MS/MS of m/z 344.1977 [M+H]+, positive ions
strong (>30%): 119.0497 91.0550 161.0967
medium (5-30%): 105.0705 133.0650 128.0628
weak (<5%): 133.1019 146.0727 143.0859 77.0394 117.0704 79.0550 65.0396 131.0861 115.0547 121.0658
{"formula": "C19H25N3O3", "diagnostic_ions": "91.0550 = benzyl/tropylium; 77.0394 = phenyl", "rdbe": "9", "groups": "methoxy, tertiary amine, benzene ring, pyrrolidine", "smiles": "N1(Cc2cccc3c2OC(C)(C)C3)CC(OC)CC1c1nnc(C)o1", "instrument": "Bruker timsTOF Pro 2", "collision_energy": "60 eV", "ccs": "179.8"}
